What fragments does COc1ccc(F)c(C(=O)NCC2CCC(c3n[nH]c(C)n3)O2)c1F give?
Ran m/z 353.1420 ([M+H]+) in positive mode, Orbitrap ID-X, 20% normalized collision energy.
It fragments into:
Major: [353.1416 [C16H19F2N4O3+]]
Moderate: [148.0864 [C8H10N3+] 166.0970 [C8H12N3O+] 335.1311 [C16H17F2N4O2+]]
Minor: [171.0253 [C8H5F2O2+]]
